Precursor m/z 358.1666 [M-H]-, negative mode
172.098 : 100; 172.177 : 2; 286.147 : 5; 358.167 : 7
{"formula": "C20H25NO5", "precursor_ion": "C20H24NO5-", "fragments": "286.147 C17H20NO3-, 172.098 C8H14NO3-", "smiles": "Cc1cc2occ(CC(=O)N(CCC(=O)O)C3CCOCC3)c2cc1C", "instrument": "Bruker timsTOF Pro 2", "collision_energy": "20 eV", "ccs": "194.6"}
